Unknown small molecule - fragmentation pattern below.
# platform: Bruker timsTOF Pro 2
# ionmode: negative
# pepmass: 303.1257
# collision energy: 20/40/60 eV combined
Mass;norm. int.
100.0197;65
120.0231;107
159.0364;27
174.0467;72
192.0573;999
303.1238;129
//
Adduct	[M-H]-
Neutral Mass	304.1336
Fragments	174.0467 C9H5FN3-, 100.0197 C7H2N-
Formula	C15H17FN4O2
Smiles	N#Cc1cc(NCC(=O)N2CCCC(C(N)=O)C2)ccc1F
Name	1-{2-[(3-cyano-4-fluorophenyl)amino]acetyl}piperidine-3-carboxamide
